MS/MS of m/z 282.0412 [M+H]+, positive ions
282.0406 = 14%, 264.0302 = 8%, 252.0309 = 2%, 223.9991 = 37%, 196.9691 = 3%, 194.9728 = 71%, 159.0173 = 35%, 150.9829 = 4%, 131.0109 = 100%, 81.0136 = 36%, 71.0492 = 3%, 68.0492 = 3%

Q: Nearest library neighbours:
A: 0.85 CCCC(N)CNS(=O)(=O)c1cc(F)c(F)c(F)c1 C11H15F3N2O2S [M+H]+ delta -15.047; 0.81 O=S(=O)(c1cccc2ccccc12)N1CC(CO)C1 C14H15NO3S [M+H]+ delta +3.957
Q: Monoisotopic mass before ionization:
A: 281.0333
Q: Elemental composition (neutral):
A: C10H10F3NO3S
Q: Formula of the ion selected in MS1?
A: C10H11F3NO3S+
Q: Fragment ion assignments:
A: 223.9991 C7H5F3NO2S+; 194.9728 C6H2F3O2S+; 131.0109 C6H2F3+
Q: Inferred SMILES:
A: O=S(=O)(c1cc(F)c(F)c(F)c1)N1CC(CO)C1
Q: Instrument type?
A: Bruker timsTOF Pro 2
Q: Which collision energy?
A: stepped 20/40/60 eV
Q: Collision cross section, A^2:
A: 151.5
